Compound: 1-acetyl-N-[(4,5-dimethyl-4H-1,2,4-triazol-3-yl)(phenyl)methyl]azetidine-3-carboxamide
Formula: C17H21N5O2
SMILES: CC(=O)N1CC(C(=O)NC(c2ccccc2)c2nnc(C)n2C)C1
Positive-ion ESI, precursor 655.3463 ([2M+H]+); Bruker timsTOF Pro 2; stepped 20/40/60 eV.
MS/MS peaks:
98.072; 7% <C4H8N3+>
106.066; 7% <C7H8N+>
126.055; 6% <C6H8NO2+>
164.083; 7% <C8H10N3O+>
186.103; 15% <C11H12N3+>
231.113; 5% <C13H15N2O2+>
269.141; 9% <C15H17N4O+>
328.177; 100% <C17H22N5O2+>
